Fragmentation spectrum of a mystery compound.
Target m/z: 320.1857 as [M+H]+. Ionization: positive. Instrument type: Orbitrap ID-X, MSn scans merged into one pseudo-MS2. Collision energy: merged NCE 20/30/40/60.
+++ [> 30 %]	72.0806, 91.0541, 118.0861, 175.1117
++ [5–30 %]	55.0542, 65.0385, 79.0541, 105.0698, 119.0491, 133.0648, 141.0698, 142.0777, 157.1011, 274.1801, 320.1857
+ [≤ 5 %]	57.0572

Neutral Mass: 319.1784
Precursor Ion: C18H26NO4+
Fragments: 175.1117 C12H15O+; 157.1011 C12H13+; 133.0648 C9H9O+; 119.0491 C8H7O+; 118.0861 C5H12NO2+; 91.0541 C7H7+; 72.0806 C4H10N+; 55.0542 C4H7+
Diagnostic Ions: 91.0541 = benzyl/tropylium; 72.0806 = valine immonium
Formula: C18H25NO4
Rdbe: 7
Class: Organic acids and derivatives > Carboxylic acids and derivatives
Groups: carboxylic acid; amide; benzene ring
Smiles: CC(C)C(NC(=O)Cc1ccc2c(c1)CCC(C)(C)O2)C(=O)O
